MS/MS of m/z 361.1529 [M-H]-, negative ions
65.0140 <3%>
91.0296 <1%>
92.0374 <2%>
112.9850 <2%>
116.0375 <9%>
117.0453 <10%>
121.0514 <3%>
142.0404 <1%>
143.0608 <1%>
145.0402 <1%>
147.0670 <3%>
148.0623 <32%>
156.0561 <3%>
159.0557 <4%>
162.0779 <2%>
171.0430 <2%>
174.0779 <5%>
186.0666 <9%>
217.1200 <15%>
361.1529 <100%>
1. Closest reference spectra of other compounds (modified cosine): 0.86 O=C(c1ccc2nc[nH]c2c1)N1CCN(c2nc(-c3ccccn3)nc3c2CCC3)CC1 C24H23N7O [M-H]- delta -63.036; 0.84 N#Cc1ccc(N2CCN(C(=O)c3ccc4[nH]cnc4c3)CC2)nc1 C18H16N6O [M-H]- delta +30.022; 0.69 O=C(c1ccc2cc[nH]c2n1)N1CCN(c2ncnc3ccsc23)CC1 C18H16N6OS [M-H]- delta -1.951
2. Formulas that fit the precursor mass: C18H18N8O (-0.5 ppm), C15H27N2O6P (-1.4 ppm), C12H28FN2O7P (-4.5 ppm); 35 CHNOPSFCl formulas within 5 ppm
3. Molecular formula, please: C18H18N8O
4. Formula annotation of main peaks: 217.1200 C10H13N6-, 186.0666 C10H8N3O-, 174.0779 C8H8N5-, 159.0557 C9H7N2O-, 148.0623 C6H6N5-, 147.0670 C7H7N4-, 117.0453 C7H5N2-, 116.0375 C7H4N2-
5. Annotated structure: Cn1ncc2c(N3CCN(C(=O)c4ccc5nc[nH]c5c4)CC3)ncnc21
6. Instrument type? Orbitrap ID-X
7. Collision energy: stepped or merged NCE 20/60
